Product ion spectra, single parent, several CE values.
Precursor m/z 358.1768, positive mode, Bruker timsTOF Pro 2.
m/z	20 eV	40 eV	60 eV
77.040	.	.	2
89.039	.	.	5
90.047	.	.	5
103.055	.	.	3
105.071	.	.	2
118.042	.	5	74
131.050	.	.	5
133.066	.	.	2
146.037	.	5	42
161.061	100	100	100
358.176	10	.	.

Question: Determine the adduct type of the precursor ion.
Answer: [M+H]+
Question: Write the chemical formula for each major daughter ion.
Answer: 161.061 C10H9O2+
Question: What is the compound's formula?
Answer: C19H23N3O4
Question: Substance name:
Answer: 1-[(5-methoxy-1-benzofuran-2-yl)methyl]-3-[(3-methyl-1,2,4-oxadiazol-5-yl)methyl]piperidin-3-ol
Question: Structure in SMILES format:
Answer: c1(C)noc(CC2(O)CCCN(Cc3cc4cc(OC)ccc4o3)C2)n1
